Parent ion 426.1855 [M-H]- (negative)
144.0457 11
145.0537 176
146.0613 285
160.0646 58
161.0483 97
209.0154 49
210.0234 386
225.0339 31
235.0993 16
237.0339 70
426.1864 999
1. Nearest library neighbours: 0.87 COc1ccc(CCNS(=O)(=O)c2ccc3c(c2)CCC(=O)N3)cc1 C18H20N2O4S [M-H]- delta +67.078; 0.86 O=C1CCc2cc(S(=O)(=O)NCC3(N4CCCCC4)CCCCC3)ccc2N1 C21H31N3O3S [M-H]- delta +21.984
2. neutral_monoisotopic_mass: 427.1930
3. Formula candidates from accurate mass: C23H29N3O3S (-0.4 ppm), C21H31FNO5P (+0.9 ppm), C20H36ClF2NS2 (-4.2 ppm), C17H31F2N3O5S (-5.8 ppm), C13H27ClF5N7O (+9.8 ppm); 124 CHNOPSFCl formulas within 10 ppm
4. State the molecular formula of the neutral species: C23H29N3O3S
5. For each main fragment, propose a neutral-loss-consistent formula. 237.0339 C10H9N2O3S-; 225.0339 C9H9N2O3S-; 210.0234 C9H8NO3S-; 146.0613 C9H8NO-; 145.0537 C9H7NO-
6. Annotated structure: CC1CCN(C(CNS(=O)(=O)c2ccc3c(c2)CCC(=O)N3)c2ccccc2)CC1
7. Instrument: Bruker timsTOF Pro 2
8. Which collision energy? 20/40/60 eV combined
9. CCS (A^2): 210.2
